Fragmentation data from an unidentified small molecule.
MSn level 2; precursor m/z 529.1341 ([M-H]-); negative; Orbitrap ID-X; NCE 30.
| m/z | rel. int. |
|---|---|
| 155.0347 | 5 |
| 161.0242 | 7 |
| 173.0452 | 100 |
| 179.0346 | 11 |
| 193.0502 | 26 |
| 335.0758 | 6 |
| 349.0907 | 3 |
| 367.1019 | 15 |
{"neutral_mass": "530.1424", "fragments": "367.1019 C17H19O9-; 193.0502 C10H9O4-; 179.0346 C9H7O4-; 173.0452 C7H9O5-; 161.0242 C9H5O3-", "formula": "C26H26O12", "rdbe": "14", "smiles": "COc1ccc(C=CC(=O)OC2C(O)CC(O)(C(=O)O)CC2OC(=O)C=Cc2ccc(O)c(O)c2)cc1O"}
